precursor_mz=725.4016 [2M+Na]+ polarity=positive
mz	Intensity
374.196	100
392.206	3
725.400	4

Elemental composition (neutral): C20H25N5O. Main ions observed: 374.196 C20H25N5NaO+. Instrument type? Bruker timsTOF Pro 2. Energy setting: 20 eV. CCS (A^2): 278.2.
